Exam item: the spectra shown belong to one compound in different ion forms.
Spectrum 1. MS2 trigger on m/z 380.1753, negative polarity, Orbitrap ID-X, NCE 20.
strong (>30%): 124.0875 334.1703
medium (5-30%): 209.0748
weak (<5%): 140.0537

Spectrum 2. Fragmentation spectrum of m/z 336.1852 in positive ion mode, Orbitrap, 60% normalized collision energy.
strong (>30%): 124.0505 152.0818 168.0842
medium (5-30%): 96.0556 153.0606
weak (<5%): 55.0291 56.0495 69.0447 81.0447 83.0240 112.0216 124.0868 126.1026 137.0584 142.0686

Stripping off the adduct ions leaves 335.1771 from 380.1753 as [M+HCOO]-; 335.1779 from 336.1852 as [M+H]+.
Empirical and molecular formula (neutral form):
C16H25N5OS
Which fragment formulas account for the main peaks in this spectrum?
from the [M+HCOO]- precursor, 334.1703 C16H24N5OS-, 209.0748 C10H13N2OS-, 124.0875 C6H10N3-
Assigned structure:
CCc1cc(NC(=O)NC(C)c2nc(C(C)(C)C)cs2)n(C)n1
Identify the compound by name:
1-[1-(4-tert-butyl-1,3-thiazol-2-yl)ethyl]-3-(3-ethyl-1-methyl-1H-pyrazol-5-yl)urea
